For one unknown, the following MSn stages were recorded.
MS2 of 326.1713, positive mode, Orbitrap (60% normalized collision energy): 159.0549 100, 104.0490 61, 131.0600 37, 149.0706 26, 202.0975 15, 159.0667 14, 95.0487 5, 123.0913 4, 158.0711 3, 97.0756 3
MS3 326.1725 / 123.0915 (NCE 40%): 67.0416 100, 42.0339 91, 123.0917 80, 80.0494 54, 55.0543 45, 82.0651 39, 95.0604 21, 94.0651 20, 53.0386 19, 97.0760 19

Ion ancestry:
C16H20N7O+, minus C9H9N5O gives C7H11N2+
Question: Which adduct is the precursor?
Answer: [M+H]+
Question: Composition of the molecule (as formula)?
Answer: C16H19N7O
Question: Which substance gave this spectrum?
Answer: EiM08-40251
Question: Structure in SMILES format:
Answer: Cc1cc(C)n(CCNC(=O)c2ccc(C)c(-n3cnnn3)c2)n1
